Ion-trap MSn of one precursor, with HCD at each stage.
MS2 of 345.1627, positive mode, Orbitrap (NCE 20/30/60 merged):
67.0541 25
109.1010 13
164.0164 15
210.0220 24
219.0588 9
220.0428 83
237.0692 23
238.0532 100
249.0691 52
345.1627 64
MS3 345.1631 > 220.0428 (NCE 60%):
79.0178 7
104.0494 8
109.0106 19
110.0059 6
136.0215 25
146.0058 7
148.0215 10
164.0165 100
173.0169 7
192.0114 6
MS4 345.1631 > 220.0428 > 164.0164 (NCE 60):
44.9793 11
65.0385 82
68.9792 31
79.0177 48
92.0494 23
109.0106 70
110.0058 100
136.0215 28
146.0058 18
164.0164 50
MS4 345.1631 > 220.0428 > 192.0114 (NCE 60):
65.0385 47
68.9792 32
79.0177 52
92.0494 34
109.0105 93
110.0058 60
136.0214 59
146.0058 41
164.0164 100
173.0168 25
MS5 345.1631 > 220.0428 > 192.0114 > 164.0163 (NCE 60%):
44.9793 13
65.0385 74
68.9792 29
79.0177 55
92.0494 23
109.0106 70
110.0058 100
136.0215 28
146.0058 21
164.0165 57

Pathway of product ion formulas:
C19H25N2O2S+ -(C8H15N)-> C11H10NO2S+ -(C3H4O)-> C8H6NOS+
C19H25N2O2S+ -(C8H15N)-> C11H10NO2S+ -(C2H4)-> C9H6NO2S+ -(CO)-> C8H6NOS+
- What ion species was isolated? [M+H]+
- Elemental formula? C19H24N2O2S
- Which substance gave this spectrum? N-[2-(CYCLOHEX-1-EN-1-YL)ETHYL]-5-ETHYL-2-METHYL-4-OXO-4H,5H-THIENO[3,2-C]PYRIDINE-3-CARBOXAMIDE
- Candidate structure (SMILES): CCn1ccc2sc(C)c(C(=O)NCCC3=CCCCC3)c2c1=O
